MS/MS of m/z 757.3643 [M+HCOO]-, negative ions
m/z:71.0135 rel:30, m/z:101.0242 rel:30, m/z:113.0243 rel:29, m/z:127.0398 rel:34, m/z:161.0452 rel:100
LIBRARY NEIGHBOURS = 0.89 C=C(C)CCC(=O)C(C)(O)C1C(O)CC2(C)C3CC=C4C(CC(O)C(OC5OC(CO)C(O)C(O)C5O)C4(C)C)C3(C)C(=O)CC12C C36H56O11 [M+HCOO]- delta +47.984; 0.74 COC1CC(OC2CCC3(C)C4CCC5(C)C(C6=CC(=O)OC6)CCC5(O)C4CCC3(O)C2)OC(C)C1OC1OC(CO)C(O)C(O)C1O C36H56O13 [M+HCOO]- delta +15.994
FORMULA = C36H56O14
FRAGMENTS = 161.0452 C6H9O5-, 127.0398 C6H7O3-, 113.0243 C5H5O3-, 101.0242 C4H5O3-, 71.0135 C3H3O2-
DIAGNOSTIC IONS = 113.0243 = hexuronic-acid or hexose ring fragment
CLASS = Steroids and steroid derivatives / Steroid lactones
NP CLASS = Terpenoids / Steroids / Cardenolides
NAME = Acobioside a
SMILES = COC1C(O)C(OC2CC(O)C3(C)C(CCC4C3CCC3(C)C(C5=CC(=O)OC5)CCC43O)C2)OC(C)C1OC1OC(CO)C(O)C(O)C1O
REPORTED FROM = Acokanthera oblongifolia
INSTRUMENT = Orbitrap ID-X
COLLISION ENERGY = NCE 20
